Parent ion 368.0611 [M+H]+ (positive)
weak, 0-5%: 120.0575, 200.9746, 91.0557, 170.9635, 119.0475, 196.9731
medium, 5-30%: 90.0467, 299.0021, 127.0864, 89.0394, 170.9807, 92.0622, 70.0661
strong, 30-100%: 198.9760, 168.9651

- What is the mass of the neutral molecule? 367.0532
- Give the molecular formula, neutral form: C15H18BrN3O3
- Main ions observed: 198.9760 C8H8BrO+; 168.9651 C7H6Br+; 90.0467 C7H6+
- Please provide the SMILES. COc1ccc(Br)cc1CNC(=O)N1CC(=O)N(C2CC2)C1
- Which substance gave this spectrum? N-[(5-bromo-2-methoxyphenyl)methyl]-3-cyclopropyl-4-oxoimidazolidine-1-carboxamide
- Instrument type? Bruker timsTOF Pro 2
- CE: 20/40/60 eV combined
- CCS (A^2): 183.7
